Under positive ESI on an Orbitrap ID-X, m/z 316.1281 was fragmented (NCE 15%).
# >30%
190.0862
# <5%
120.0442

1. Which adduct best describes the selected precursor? [M+H]+
2. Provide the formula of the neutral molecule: C16H17N3O4
3. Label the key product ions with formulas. 190.0862 C11H12NO2+; 120.0442 C7H6NO+
4. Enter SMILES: CCCC(=O)Nc1ccc(C(=O)NNC(=O)c2ccco2)cc1
5. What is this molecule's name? N-(4-{[2-(2-furoyl)hydrazino]carbonyl}phenyl)butanamide
